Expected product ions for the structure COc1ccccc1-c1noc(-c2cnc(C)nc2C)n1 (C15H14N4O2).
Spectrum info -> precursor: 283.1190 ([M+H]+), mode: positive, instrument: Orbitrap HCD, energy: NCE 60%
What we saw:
Product m/z & int & ion \\
41.038 & 7 &  \\
53.038 & 5 &  \\
56.049 & 41 &  \\
66.034 & 13 &  \\
67.018 & 10 &  \\
80.049 & 30 &  \\
94.028 & 100 &  \\
107.060 & 26 & C6H7N2+ \\
112.039 & 9 &  \\
135.055 & 21 & C7H7N2O+ \\
182.071 & 5 &  \\
251.093 & 21 & C14H11N4O+ \\
